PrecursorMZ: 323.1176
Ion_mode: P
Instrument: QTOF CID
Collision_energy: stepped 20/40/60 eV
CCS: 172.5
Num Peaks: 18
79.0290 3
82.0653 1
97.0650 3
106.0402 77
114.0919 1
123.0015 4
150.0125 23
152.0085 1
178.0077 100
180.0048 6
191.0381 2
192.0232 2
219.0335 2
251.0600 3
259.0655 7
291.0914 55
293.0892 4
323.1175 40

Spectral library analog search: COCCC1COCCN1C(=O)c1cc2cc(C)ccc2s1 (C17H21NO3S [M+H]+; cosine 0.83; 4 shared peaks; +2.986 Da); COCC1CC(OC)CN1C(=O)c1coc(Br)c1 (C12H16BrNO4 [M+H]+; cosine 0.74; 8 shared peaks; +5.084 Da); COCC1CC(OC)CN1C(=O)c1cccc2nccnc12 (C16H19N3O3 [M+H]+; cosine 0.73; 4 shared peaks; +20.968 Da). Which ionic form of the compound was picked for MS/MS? [M+H]+. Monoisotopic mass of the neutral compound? 322.1100. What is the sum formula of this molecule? C14H18N4O3S. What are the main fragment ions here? 291.0914 C13H15N4O2S+, 259.0655 C12H11N4OS+, 178.0077 C7H4N3OS+, 150.0125 C6H4N3S+, 123.0015 C5H3N2S+, 97.0650 C6H9O+. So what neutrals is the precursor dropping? CH4O (methanol) to 291.0914. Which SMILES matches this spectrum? COCC1CC(OC)CN1C(=O)c1csc(-c2ncc[nH]2)n1.
